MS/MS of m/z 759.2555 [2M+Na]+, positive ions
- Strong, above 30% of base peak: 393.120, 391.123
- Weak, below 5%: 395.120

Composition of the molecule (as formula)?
C18H25ClN2O2S
MS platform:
Bruker timsTOF Pro 2
CE:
20 eV
Collision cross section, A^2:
264.4
